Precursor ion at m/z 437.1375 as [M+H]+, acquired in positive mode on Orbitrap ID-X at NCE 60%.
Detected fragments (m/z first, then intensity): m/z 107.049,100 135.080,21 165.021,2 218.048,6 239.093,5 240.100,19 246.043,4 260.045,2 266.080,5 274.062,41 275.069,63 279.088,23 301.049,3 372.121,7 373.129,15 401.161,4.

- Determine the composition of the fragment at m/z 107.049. C7H7O+
- Telltale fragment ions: 107.049 = hydroxybenzyl
- Empirical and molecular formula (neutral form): C23H21ClN4O3
- Enter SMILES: CCOc1ccc(CC(=O)Nc2cc(-c3cn4nc(OC)ccc4n3)ccc2Cl)cc1
